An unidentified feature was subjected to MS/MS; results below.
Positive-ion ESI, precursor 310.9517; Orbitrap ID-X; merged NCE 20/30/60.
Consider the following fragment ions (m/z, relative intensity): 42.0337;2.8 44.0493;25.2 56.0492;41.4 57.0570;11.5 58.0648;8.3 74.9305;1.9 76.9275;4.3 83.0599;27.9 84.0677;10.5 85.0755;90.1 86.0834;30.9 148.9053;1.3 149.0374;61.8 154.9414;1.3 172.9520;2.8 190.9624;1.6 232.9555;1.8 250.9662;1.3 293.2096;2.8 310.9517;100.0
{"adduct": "[M+H]+", "formula": "C8H11BrN2O2S2", "smiles": "O=S(=O)(c1ccc(Br)s1)N1CCNCC1"}
